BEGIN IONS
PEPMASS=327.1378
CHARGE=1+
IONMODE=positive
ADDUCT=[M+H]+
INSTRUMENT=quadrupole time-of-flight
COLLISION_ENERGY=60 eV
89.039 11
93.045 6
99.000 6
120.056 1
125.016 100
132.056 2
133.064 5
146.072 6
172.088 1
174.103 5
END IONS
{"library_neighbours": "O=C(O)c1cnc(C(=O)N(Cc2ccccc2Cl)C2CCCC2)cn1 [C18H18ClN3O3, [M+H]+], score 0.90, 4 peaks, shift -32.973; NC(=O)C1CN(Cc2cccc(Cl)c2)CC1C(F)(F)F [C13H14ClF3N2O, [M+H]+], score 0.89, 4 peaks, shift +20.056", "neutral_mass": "326.1298", "formula": "C18H19ClN4", "smiles": "Clc1cccc(CN2CCCC(c3nnc4ccccn34)C2)c1"}
